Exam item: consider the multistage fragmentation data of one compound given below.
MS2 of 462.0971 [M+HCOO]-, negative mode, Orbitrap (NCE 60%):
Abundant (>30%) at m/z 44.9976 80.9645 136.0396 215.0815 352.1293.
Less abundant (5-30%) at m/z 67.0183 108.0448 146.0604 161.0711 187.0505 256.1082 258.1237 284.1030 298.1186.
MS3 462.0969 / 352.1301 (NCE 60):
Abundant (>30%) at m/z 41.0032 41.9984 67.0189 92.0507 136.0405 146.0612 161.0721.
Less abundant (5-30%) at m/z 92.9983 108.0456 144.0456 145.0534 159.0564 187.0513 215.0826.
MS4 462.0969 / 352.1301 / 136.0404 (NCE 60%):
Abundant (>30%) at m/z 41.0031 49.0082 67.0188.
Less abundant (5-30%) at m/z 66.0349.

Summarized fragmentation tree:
C20H20N3O8S-, minus CH2O4S gives C19H18N3O4-, minus C12H12N2O2 gives C7H6NO2-
Question: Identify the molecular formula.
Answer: C19H19N3O6S
Question: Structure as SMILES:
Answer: c1(C(=O)N2CCN(C(=O)c3cccc(N4C(=O)CCS4(=O)=O)c3)CC2)ccco1
